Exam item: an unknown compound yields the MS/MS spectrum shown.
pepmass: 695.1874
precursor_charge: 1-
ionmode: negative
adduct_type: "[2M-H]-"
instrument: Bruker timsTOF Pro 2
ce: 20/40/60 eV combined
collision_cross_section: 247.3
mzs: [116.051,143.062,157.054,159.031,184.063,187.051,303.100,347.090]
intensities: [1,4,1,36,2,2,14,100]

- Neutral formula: C17H12N6O3
- Tentative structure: O=C(O)c1cc(C(=O)Nc2ccc3[nH]nnc3c2)n(-c2ccccc2)n1
